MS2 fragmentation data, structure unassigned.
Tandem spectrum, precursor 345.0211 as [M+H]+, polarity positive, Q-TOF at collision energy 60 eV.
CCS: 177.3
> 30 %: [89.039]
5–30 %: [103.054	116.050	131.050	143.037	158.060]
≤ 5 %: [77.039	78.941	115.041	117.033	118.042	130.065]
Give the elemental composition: C15H9ClN4O2S. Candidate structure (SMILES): Cn1c(-c2nc(-c3ncsc3Cl)no2)cc2ccccc2c1=O. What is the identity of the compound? 3-[3-(5-chloro-1,3-thiazol-4-yl)-1,2,4-oxadiazol-5-yl]-2-methyl-1,2-dihydroisoquinolin-1-one.
